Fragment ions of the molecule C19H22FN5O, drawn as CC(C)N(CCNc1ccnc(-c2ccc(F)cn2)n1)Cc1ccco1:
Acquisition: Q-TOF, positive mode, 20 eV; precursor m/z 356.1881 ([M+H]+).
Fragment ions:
big peaks | 217.089 [C11H10FN4+] / 356.188 [C19H23FN5O+]
mid-size peaks | 81.034 [C5H5O+] / 166.123 [C10H16NO+] / 297.115 [C16H14FN4O+]
small peaks | 274.147 [C14H17FN5+]
CCS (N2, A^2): 174.7
